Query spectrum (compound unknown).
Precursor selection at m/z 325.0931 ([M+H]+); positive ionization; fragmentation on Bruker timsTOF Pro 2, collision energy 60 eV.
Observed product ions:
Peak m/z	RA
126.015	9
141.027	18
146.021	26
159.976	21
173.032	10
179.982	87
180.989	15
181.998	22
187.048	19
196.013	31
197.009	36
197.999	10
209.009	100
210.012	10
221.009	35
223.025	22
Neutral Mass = 324.0852
Formula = C13H16ClF3N2O2
Groups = alcohol; aniline nitrogen; pyridine; morpholine; trifluoromethyl; aryl chloride
Smiles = CC(O)CC1COCCN1c1ncc(C(F)(F)F)cc1Cl
